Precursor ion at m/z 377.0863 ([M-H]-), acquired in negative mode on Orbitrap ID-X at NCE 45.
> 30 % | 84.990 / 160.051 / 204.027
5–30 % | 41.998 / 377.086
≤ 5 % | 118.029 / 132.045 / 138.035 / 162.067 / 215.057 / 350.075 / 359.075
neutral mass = 378.0940
precursor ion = C17H12F3N4O3-
fragments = 160.051 C8H6N3O-; 84.990 CF3O-; 41.998 CNO-
diagnostic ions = 41.998 = cyanate
formula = C17H13F3N4O3
rdbe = 12
groups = amide; benzene ring; pyrazole; pyrimidine; trifluoromethyl
smiles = O=C(c1cccc(OC(F)(F)F)c1)N1CCc2nc3cc[nH]n3c(=O)c2C1
